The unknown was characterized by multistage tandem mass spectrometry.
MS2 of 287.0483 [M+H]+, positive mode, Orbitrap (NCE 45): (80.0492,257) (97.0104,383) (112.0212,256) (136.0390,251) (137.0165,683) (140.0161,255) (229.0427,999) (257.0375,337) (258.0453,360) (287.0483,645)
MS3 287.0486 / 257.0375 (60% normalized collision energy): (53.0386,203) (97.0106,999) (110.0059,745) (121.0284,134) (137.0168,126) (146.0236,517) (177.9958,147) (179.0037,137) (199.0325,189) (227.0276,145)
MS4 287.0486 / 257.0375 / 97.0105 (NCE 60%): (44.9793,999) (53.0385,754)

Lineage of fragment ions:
C14H11N2O3S+, minus CH2O gives C13H9N2O2S+
Which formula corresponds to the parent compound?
C14H10N2O3S
Structure, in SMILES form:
c1cc(-c2csc(Nc3ccc4c(c3)OCO4)n2)co1
